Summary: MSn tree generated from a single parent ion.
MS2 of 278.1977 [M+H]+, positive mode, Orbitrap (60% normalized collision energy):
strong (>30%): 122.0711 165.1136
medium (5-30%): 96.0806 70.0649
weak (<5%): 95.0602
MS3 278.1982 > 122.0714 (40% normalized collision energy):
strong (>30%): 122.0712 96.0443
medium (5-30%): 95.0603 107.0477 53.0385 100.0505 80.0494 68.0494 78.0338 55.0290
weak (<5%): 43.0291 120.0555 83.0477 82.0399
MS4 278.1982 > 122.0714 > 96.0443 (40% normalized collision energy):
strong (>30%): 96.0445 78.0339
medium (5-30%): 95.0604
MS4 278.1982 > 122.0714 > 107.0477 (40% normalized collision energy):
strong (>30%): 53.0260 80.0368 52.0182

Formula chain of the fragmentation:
C14H24N5O+ -(C8H16N2O)-> C6H8N3+ -(CH3)-> C5H5N3+
Question: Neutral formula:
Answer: C14H23N5O
Question: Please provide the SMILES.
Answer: O=C(CN1CCC(c2ncn[nH]2)CC1)N1CCCCC1
Question: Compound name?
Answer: 1-(piperidin-1-yl)-2-[4-(4H-1,2,4-triazol-3-yl)piperidin-1-yl]ethan-1-one
